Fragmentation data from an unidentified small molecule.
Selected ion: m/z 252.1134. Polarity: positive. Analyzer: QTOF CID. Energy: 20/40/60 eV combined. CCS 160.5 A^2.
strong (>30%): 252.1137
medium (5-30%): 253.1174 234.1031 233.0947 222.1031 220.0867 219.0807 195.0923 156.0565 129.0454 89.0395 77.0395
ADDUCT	[M+H]+
FORMULA	C15H13N3O
GROUPS	alcohol; aniline nitrogen; benzene ring; pyrimidine
SMILES	OCc1cccc(Nc2ncnc3ccccc23)c1
NAME	{3-[(quinazolin-4-yl)amino]phenyl}methanol
